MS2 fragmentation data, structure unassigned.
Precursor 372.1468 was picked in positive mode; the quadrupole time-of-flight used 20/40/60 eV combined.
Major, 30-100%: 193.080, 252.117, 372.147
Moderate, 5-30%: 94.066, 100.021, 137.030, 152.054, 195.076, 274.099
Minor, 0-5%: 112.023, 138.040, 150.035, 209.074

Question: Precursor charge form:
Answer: [M+Na]+
Question: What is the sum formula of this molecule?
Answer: C16H23N5O2S
Question: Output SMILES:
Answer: CCc1noc(C(C)N2CCC(NC(C)=O)(c3nc(C)cs3)C2)n1
